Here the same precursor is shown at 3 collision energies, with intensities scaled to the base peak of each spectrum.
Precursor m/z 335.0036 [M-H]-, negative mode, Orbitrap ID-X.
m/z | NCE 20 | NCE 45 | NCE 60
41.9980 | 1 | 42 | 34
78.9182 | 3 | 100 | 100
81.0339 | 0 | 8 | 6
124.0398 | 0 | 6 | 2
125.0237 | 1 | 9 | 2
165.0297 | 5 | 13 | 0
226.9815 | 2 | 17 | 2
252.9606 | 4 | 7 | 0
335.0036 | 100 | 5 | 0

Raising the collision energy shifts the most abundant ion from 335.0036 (C14H12BrN2O3-) to 78.9182 (Br-).
{"fragments": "226.9815 C8H8BrN2O-, 165.0297 C7H5N2O3-, 78.9182 Br-, 41.9980 CNO-", "formula": "C14H13BrN2O3", "smiles": "Cc1occc1C(=O)NNC(=O)c1ccc(C)c(Br)c1"}
